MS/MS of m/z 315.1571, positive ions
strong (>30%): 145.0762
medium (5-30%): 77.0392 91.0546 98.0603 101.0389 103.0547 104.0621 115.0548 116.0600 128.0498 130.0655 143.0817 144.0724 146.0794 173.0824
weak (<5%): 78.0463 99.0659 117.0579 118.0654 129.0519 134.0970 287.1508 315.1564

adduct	[M+H]+
formula	C15H18N6O2
fragments	145.0762 C9H9N2+; 143.0817 C6H11N2O2+; 130.0655 C9H8N+; 128.0498 C9H6N+; 98.0603 C5H8NO+
smiles	CC(NC(=O)C1CCCC(=O)N1)c1ccc(-c2nn[nH]n2)cc1
instrument	Bruker timsTOF Pro 2
collision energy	20/40/60 eV combined
ccs	170.6
